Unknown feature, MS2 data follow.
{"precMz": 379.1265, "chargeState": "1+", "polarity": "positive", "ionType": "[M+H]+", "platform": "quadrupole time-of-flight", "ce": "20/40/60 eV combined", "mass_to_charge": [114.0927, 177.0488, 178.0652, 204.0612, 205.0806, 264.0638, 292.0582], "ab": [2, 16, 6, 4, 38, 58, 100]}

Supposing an [M+H]+ ion, M works out to 379.1265 - 1.0073 = 378.1192 Da.
138 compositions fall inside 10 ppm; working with C17H22N4O2S2 (+2.1 ppm; RDBE 9).
The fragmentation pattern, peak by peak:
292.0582 C13H14N3OS2+, loss of morpholine (C4H9NO)
264.0638 C12H14N3S2+, loss of C5H9NO2
Possible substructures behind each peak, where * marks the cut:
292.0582 *C(=O)C(C)Sc1nc(N)c2c3c(sc2n1)CCCC3
264.0638 *C(C)Sc1nc(N)c2c3c(sc2n1)CCCC3
Taken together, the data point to CC(Sc1nc(N)c2c3c(sc2n1)CCCC3)C(=O)N1CCOCC1 (C17H22N4O2S2).
Positional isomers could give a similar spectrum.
